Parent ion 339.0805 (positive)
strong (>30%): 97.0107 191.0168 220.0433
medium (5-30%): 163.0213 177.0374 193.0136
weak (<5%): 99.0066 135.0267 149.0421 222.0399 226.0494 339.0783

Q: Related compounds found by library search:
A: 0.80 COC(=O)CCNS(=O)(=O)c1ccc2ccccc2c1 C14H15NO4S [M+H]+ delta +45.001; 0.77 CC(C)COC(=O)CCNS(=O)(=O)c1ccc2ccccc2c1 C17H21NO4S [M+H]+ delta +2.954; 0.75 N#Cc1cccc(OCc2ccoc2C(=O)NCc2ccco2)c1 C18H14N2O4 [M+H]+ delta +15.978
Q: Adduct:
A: [M+H]+
Q: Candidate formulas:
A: C18H14N2O3S (+2.1 ppm), C12H22ClF3OS2 (-6.1 ppm), C9H13F2N6O4P (+8.4 ppm), C16H13F3N2OS (+9.3 ppm), C17H13F3O4 (-10.0 ppm); 109 CHNOPSFCl formulas within 10 ppm
Q: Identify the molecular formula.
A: C18H14N2O3S
Q: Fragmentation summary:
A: 220.0433 C11H10NO2S+; 191.0168 C10H7O2S+; 97.0107 C5H5S+
Q: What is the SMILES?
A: N#Cc1cccc(OCc2ccoc2C(=O)NCc2ccsc2)c1
Q: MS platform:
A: Bruker timsTOF Pro 2
Q: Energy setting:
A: 20 eV
Q: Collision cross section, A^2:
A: 185.6
